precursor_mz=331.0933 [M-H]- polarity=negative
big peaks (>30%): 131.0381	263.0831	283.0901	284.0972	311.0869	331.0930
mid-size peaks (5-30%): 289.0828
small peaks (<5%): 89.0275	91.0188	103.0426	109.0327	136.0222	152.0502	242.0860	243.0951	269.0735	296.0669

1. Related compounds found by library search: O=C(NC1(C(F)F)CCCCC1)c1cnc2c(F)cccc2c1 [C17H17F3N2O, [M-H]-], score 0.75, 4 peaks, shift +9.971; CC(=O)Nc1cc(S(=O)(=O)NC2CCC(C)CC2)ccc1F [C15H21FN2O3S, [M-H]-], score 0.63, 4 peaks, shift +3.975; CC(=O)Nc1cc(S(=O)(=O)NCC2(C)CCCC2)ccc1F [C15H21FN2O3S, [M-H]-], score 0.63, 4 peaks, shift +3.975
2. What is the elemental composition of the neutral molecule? C17H17FN2O2S
3. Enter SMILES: CSCc1ccc(NC(=O)c2ccc(F)c(NC(C)=O)c2)cc1
4. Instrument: Bruker timsTOF Pro 2
5. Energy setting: stepped 20/40/60 eV
6. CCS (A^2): 185.3
